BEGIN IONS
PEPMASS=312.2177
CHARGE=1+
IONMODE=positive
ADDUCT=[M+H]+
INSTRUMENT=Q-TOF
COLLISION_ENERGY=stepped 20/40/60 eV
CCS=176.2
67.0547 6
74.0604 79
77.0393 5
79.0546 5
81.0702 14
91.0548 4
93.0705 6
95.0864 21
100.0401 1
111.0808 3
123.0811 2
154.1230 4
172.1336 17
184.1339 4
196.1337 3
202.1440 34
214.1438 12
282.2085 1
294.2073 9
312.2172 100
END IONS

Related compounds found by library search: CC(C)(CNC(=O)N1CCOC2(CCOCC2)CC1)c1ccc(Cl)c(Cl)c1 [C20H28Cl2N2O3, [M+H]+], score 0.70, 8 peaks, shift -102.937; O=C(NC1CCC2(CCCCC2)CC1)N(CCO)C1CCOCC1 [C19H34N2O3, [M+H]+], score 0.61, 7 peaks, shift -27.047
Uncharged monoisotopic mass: 311.2097
Which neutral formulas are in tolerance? C17H29NO4 (+2.5 ppm), C11H30N5O3P (+5.8 ppm), C12H27F2N5O2 (-9.2 ppm); 12 CHNOPSFCl formulas within 10 ppm
Molecular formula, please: C17H29NO4
Which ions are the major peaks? 202.1440 C10H20NO3+; 95.0864 C7H11+; 74.0604 C3H8NO+
Report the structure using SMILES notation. O=C(C(O)C1CCCCC1)N1CCOC2(CCOCC2)CC1
Any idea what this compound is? 2-cyclohexyl-1-{3,7-dioxa-10-azaspiro[5.6]dodecan-10-yl}-2-hydroxyethan-1-one
